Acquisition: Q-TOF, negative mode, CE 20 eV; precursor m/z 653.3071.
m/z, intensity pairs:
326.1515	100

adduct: [2M-H]-
neutral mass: 327.1583
formula: C18H21N3O3
precursor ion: C36H41N6O6-
fragments: 326.1515 C18H20N3O3-
rdbe: 10
